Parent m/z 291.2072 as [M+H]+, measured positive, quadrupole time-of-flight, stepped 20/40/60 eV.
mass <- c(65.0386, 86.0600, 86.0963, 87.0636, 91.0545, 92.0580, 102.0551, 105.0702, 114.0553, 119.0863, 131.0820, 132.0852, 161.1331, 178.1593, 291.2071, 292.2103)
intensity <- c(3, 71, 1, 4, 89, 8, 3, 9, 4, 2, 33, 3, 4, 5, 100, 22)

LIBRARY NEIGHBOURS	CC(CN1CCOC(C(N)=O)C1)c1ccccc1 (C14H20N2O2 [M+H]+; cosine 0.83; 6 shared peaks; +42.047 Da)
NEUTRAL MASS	290.1994
CANDIDATE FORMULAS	C17H26N2O2 (+1.7 ppm), C14H27FN2O3 (-2.2 ppm), C16H31ClO2 (-4.6 ppm), C12H27ClN6 (+4.7 ppm), C10H23FN8O (+7.0 ppm); 8 CHNOPSFCl formulas within 10 ppm
FORMULA	C17H26N2O2
FRAGMENTS	178.1593 C12H20N+; 161.1331 C12H17+; 131.0820 C5H11N2O2+; 114.0553 C5H8NO2+; 105.0702 C8H9+; 91.0545 C7H7+; 86.0600 C4H8NO+
DIAGNOSTIC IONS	91.0545 = benzyl/tropylium
SMILES	CCCC(CCc1ccccc1)NC(=O)C1CNCCO1
